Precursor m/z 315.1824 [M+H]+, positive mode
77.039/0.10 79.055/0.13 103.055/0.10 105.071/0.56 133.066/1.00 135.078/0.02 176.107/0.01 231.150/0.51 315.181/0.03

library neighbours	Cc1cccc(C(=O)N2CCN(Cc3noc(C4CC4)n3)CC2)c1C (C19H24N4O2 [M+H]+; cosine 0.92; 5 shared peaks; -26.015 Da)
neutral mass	314.1743
candidate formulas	C11H28Cl2N6 (-0.4 ppm), C17H22N4O2 (+2.7 ppm), C14H26N4O2S (-8.0 ppm), C10H27FN6S2 (+9.1 ppm), C14H23F5N2 (-9.6 ppm); 27 CHNOPSFCl formulas within 10 ppm
formula	C17H22N4O2
diagnostic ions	77.039 = phenyl
smiles	Cc1cc(C)cc(C(=O)N2CCN(Cc3nc(C)no3)CC2)c1
instrument	Bruker timsTOF Pro 2
collision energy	20/40/60 eV combined
ccs	182.1
